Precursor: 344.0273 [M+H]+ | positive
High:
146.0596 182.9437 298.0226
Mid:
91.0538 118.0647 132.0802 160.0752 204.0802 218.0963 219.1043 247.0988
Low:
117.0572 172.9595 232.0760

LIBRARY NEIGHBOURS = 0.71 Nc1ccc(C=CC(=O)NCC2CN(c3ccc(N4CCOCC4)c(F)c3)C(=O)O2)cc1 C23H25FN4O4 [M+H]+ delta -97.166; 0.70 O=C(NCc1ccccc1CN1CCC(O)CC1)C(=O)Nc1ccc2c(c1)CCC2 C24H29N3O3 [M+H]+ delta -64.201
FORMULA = C17H14BrNO2
SMILES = CN1C(=O)C(CC(=O)c2ccc(Br)cc2)c2ccccc21
INSTRUMENT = Orbitrap ID-X
COLLISION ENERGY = NCE 60%
